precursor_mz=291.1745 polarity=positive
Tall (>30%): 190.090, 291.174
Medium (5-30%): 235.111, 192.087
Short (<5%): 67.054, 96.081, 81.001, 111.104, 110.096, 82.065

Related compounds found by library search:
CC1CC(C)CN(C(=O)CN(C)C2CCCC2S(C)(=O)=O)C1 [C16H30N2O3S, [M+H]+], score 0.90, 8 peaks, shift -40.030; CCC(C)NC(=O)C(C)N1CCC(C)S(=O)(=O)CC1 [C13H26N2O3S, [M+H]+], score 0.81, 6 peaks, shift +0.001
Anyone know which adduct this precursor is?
[M+H]+
From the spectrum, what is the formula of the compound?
C13H26N2O3S
Which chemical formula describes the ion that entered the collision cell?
C13H27N2O3S+
Label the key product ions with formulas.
235.111 C9H19N2O3S+; 190.090 C8H16NO2S+; 67.054 C5H7+
Propose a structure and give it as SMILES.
CN(CC(=O)NC(C)(C)C)C1CCCC1S(C)(=O)=O
Instrument:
Bruker timsTOF Pro 2
Which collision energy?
stepped 20/40/60 eV
Collision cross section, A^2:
169.5
